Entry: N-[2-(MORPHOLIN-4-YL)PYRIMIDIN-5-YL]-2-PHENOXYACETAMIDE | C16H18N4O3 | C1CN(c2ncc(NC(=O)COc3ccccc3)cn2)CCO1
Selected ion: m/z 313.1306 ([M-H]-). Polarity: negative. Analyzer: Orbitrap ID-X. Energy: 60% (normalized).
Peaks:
Minor: 180.0775 209.0830 210.0908 211.0987 253.1095. Intermediate: 197.0829 255.1252. Dominant: 93.0341.
